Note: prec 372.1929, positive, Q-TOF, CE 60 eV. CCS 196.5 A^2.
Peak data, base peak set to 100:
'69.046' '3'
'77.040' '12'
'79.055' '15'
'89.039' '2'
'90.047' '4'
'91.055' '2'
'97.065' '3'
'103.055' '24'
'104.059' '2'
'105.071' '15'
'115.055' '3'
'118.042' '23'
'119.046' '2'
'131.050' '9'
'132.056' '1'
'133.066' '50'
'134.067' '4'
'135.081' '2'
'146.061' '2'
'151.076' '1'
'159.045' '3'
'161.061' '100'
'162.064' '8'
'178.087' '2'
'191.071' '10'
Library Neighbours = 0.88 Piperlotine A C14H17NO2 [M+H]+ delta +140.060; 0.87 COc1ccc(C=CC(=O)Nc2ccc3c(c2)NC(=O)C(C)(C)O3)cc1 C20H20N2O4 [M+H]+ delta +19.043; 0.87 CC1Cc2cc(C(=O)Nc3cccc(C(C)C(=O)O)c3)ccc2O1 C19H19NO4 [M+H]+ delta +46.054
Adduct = [M+H]+
Neutral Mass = 371.1845
Formula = C20H25N3O4
Fragments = 191.071 C11H11O3+, 161.061 C10H9O2+, 133.066 C9H9O+, 131.050 C9H7O+, 105.071 C8H9+, 103.055 C8H7+, 79.055 C6H7+, 77.040 C6H5+
Smiles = COC1(c2cccc(C(=O)NC3CC(Cn4ccnc4)CC3O)c2)COC1
